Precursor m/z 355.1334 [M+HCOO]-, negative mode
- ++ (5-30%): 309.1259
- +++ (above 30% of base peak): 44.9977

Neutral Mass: 310.1351
Formula: C15H22N2O3S
Precursor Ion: C16H23N2O5S-
Smiles: CC(c1ccc(S(C)(=O)=O)cc1)N(C)C(=O)NC1CCC1
Instrument: Orbitrap ID-X
Collision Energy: NCE 15%
